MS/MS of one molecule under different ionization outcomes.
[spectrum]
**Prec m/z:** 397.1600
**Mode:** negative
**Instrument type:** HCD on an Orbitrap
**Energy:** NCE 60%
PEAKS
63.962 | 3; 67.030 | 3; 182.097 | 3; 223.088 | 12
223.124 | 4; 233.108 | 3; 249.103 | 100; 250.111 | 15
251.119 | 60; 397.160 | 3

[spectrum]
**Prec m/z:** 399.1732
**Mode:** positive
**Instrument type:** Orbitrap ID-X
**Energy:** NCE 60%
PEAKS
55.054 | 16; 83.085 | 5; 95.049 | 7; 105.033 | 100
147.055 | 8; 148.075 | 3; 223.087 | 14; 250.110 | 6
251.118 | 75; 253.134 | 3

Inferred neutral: 398.1673 from 397.1600 as [M-H]-; 398.1659 from 399.1732 as [M+H]+
{"formula": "C22H26N2O3S", "fragments": "from the [M+H]+ precursor, 251.118 C16H15N2O+, 250.110 C16H14N2O+, 223.087 C14H11N2O+, 105.033 C7H5O+, 55.054 C4H7+", "smiles": "O=C(c1ccccc1)N1CCCc2ccc(NS(=O)(=O)C3CCCCC3)cc21"}
